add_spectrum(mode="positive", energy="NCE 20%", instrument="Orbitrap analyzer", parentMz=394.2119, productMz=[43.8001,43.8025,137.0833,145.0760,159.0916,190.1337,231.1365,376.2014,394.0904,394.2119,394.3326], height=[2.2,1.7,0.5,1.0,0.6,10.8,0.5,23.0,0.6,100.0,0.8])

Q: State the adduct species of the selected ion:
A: [M+H]+
Q: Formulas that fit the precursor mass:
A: C19H31F3NO2P (+0.4 ppm), C17H28N7O2P (+1.1 ppm), C15H28F5N3O3 (-1.2 ppm), C23H27N3O3 (-1.6 ppm), C15H29ClFN7O2 (-2.3 ppm); 31 CHNOPSFCl formulas within 5 ppm
Q: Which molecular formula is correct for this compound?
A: C23H27N3O3
Q: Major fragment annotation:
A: 376.2014 C23H26N3O2+, 190.1337 C11H16N3+
Q: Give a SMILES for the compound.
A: CC1(C)Cc2cccc(OCC(=O)N3CCC4CN(c5ccccn5)CC43)c2O1
